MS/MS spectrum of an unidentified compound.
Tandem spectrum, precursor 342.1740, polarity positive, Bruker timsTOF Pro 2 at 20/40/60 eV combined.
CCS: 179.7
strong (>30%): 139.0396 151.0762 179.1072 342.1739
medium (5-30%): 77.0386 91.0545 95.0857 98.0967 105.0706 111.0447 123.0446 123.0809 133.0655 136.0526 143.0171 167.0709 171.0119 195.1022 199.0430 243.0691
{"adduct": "[M+H]+", "neutral_mass": "341.1661", "fragments": "199.0430 C9H11O3S+, 179.1072 C11H15O2+, 151.0762 C9H11O2+", "formula": "C17H27NO4S", "smiles": "CCOc1cc(S(=O)(=O)N2CCC(C)CC2)c(OCC)cc1C"}
